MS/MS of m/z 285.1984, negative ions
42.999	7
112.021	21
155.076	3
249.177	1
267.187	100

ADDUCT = [M-H]-
NEUTRAL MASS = 286.2064
FORMULA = C13H27BN2O4
SMILES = NC(CCCCB(O)O)(CCN1CCCCC1)C(=O)O
NAME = Arginase inhibitor 1
INSTRUMENT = Orbitrap ID-X, MSn scans merged into one pseudo-MS2
COLLISION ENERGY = stepped or merged NCE 15/20/40/60
